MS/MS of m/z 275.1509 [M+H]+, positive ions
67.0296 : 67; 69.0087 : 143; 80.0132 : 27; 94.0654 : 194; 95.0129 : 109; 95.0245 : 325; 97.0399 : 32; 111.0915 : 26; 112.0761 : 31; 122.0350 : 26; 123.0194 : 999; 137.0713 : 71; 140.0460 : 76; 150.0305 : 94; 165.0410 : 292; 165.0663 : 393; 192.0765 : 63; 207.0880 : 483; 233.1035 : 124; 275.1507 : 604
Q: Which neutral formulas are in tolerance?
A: C14H18N4O2 (+2.4 ppm), C11H22ClF3N2 (+4.6 ppm), C9H18F4N4O (+7.1 ppm), C13H22O6 (+7.2 ppm), C11H22N4O2S (-9.9 ppm); 13 CHNOPSFCl formulas within 10 ppm
Q: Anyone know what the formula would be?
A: C14H18N4O2
Q: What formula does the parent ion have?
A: C14H19N4O2+
Q: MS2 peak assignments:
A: 233.1035 C11H13N4O2+; 207.0880 C9H11N4O2+; 165.0410 C6H5N4O2+; 95.0245 C4H3N2O+; 69.0087 C2HN2O+
Q: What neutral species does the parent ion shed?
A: C3H6 (propene) to 233.1035
Q: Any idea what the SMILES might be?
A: CCCn1nc(-c2nc(C3CC3(C)C)no2)ccc1=O
Q: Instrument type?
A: Bruker timsTOF Pro 2
Q: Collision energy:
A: stepped 20/40/60 eV
Q: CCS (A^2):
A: 173.9
